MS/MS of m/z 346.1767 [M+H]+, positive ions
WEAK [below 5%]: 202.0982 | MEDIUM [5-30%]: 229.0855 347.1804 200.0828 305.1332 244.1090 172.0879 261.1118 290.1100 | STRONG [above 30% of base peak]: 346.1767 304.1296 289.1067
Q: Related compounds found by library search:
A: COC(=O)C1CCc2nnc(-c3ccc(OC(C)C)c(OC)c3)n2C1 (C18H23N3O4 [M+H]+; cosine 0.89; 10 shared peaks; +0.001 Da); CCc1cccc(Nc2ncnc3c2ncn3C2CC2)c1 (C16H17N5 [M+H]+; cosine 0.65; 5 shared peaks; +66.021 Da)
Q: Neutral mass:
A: 345.1689
Q: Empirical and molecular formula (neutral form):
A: C18H23N3O4
Q: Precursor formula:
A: C18H24N3O4+
Q: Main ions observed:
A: 304.1296 C15H18N3O4+; 289.1067 C14H15N3O4+; 244.1090 C13H14N3O2+; 200.0828 C11H10N3O+; 172.0879 C10H10N3+
Q: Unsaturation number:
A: 9
Q: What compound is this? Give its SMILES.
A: COC(=O)C1CCn2c(nnc2-c2ccc(OC(C)C)c(OC)c2)C1
Q: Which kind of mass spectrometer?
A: Bruker timsTOF Pro 2
Q: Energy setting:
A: 20/40/60 eV combined
Q: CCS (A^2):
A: 189.2
